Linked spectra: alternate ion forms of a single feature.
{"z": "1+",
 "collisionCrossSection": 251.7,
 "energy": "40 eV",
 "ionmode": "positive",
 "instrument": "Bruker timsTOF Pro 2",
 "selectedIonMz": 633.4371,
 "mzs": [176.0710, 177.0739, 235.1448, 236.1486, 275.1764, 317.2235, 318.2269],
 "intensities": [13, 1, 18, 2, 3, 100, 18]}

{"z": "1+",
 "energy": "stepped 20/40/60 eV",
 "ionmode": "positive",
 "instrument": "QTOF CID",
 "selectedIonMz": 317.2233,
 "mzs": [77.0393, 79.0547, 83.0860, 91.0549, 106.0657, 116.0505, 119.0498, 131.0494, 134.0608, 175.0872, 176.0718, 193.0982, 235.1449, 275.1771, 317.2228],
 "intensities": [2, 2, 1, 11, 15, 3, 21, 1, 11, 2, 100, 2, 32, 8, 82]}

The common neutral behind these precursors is 316.2149 from 633.4371 as [2M+H]+; 316.2160 from 317.2233 as [M+H]+.
Based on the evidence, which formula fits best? C19H28N2O2
MS2 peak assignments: from the [M+H]+ precursor, 235.1449 C13H19N2O2+; 176.0718 C10H10NO2+; 134.0608 C8H8NO+; 119.0498 C8H7O+; 106.0657 C7H8N+
Annotation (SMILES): C1(N(C(=O)c2cccc(CNC(C)=O)c2)C(C)C)CC(C)(C)C1
